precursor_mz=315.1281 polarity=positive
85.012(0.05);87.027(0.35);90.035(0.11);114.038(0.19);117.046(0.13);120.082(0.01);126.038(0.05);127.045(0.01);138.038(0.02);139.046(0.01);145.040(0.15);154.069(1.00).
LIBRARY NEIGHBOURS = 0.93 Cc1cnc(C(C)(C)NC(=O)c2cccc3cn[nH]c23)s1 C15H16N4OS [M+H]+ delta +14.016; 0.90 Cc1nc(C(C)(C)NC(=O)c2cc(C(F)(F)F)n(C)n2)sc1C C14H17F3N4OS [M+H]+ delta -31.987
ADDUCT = [M+H]+
FORMULA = C16H18N4OS
PRECURSOR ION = C16H19N4OS+
FRAGMENTS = 154.069 C8H12NS+; 145.040 C8H5N2O+; 117.046 C7H5N2+; 114.038 C5H8NS+
SMILES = Cc1nc(C(C)(C)NC(=O)c2cccc3cn[nH]c23)sc1C
INSTRUMENT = Bruker timsTOF Pro 2
COLLISION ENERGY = 60 eV
CCS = 174.7
